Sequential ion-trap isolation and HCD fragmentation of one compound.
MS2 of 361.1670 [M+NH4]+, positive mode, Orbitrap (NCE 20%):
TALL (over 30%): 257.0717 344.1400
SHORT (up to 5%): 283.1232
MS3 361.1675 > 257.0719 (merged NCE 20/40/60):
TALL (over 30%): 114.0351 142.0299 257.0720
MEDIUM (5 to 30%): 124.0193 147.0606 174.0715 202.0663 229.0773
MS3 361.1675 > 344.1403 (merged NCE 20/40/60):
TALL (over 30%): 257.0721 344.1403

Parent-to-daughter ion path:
C18H22FN4O3+ -(C4H12N2O)-> C14H10FN2O2+
C18H22FN4O3+ -(H3N)-> C18H19FN3O3+
1. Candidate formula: C18H18FN3O3
2. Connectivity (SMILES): Cc1ccc(NC(=O)c2ccc(F)cn2)cc1C(=O)N1CCOCC1
3. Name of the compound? 5-fluoro-N-[4-methyl-3-(morpholine-4-carbonyl)phenyl]pyridine-2-carboxamide
